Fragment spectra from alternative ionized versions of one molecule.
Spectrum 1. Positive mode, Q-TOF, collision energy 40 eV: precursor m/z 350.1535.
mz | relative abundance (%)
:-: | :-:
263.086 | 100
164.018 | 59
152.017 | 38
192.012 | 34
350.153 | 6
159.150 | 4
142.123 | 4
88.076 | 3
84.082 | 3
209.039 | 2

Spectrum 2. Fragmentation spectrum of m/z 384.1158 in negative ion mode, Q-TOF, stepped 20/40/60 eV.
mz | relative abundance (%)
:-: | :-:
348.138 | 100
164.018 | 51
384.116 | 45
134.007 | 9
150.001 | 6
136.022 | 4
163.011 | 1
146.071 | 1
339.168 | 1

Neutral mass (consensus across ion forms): 349.1462 from 350.1535 as [M+H]+, 349.1464 from 384.1158 as [M+Cl]-
Formula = C17H23N3O3S
Fragments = from the [M+Cl]- precursor, 348.138 C17H22N3O3S-, 164.018 C8H6NOS-, 150.001 C7H4NOS-, 136.022 C7H6NS-, 134.007 C7H4NS-
Smiles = CC(C)(CNC(=O)Cn1ccc(=O)c2sccc21)N1CCOCC1
